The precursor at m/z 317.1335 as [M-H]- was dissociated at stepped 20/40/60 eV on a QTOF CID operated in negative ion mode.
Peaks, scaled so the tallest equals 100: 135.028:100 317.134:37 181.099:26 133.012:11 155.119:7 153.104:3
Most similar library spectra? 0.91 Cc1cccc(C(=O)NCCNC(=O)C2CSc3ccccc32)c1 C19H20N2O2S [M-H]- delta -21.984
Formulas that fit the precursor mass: C17H22N2O2S (+1.8 ppm), C9H19ClN10O (-7.6 ppm), C17H19FN2O3 (+8.8 ppm); 45 CHNOPSFCl formulas within 10 ppm
Proposed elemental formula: C17H22N2O2S
Fragment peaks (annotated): 181.099 C9H13N2O2-; 155.119 C8H15N2O-; 135.028 C8H7S-; 133.012 C8H5S-
Structure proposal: CNC(=O)C1CCCCC1NC(=O)C1CSc2ccccc21
